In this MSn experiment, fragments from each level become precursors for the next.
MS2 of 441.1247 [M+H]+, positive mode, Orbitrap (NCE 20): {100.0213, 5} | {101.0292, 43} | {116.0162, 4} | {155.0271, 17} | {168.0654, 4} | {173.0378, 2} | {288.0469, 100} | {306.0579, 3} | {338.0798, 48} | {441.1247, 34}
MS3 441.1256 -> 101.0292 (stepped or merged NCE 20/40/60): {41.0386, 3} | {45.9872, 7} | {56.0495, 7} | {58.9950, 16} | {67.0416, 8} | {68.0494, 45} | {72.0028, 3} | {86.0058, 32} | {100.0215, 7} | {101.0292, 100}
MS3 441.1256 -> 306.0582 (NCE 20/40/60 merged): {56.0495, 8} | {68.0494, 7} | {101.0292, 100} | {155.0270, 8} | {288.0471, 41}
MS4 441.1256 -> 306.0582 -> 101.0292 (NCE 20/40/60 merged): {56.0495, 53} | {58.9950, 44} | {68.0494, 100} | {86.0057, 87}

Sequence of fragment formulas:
C18H25N4O5S2+ -(C14H18N3O5S)-> C4H7NS+
Question: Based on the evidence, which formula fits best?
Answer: C18H24N4O5S2
Question: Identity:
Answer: N-(3,5-DIMETHOXYPHENYL)-1-ETHYL-3-(THIOMORPHOLINE-4-SULFONYL)-1H-PYRAZOLE-4-CARBOXAMIDE
Question: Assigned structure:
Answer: CCn1cc(C(=O)Nc2cc(OC)cc(OC)c2)c(S(=O)(=O)N2CCSCC2)n1
